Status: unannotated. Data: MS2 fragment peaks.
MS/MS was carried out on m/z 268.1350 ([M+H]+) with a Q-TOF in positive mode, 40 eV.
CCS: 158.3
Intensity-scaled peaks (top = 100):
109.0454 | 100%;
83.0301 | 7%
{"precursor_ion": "C14H19FNO3+", "formula": "C14H18FNO3", "smiles": "O=C(O)CN(Cc1cccc(F)c1)CC1CCCO1"}
